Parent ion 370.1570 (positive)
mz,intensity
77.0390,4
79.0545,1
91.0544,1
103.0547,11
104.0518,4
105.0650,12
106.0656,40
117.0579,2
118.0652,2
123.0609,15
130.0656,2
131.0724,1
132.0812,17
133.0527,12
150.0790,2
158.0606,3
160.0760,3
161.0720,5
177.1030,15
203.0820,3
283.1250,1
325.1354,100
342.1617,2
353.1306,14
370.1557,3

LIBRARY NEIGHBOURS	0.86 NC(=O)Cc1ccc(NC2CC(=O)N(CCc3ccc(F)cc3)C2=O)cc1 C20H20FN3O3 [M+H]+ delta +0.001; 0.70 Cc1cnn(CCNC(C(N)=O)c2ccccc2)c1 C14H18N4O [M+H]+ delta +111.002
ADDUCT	[M+H]+
FORMULA	C20H20FN3O3
SMILES	NC(=O)Cc1ccc(NC2CC(=O)N(CCc3ccccc3F)C2=O)cc1
NAME	2-[4-({1-[2-(2-fluorophenyl)ethyl]-2,5-dioxopyrrolidin-3-yl}amino)phenyl]acetamide
INSTRUMENT	Bruker timsTOF Pro 2
COLLISION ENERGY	stepped 20/40/60 eV
CCS	185.8
